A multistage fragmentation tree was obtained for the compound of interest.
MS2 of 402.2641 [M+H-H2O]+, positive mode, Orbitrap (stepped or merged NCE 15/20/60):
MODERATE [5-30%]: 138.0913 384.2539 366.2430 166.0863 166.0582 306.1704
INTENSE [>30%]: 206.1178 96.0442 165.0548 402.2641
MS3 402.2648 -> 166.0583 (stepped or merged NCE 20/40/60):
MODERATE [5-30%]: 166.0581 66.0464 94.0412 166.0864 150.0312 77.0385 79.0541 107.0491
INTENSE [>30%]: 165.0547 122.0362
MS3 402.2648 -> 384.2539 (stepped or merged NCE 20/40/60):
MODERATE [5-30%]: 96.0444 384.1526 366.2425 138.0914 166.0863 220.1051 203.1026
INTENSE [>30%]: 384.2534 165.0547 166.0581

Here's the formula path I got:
C24H36NO4+ -(H2O)-> C24H34NO3+
Formula: C24H37NO5
Class: Aspochalasins
Smiles: O=C1CC(O)C(O)C(O)CCC(C)=CC2C=C(C)C(C)C3C(CC(C)C)NC(=O)C123
